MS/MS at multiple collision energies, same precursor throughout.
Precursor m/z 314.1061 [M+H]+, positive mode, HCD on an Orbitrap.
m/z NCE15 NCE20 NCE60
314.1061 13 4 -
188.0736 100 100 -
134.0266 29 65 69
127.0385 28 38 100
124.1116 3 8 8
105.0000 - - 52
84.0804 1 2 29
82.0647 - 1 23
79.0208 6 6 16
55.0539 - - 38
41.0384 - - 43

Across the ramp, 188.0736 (C8H14NO2S+) is the base peak at the low end and 127.0385 (C6H7O3+) at the high end.
1. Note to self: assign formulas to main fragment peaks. 188.0736 C8H14NO2S+; 134.0266 C4H8NO2S+; 127.0385 C6H7O3+; 105.0000 C3H5O2S+; 84.0804 C5H10N+; 82.0647 C5H8N+; 79.0208 C2H7OS+; 55.0539 C4H7+
2. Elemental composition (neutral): C14H19NO5S
3. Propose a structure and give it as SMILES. Cc1cc(OC2CCN(S(=O)(=O)C3CC3)CC2)cc(=O)o1
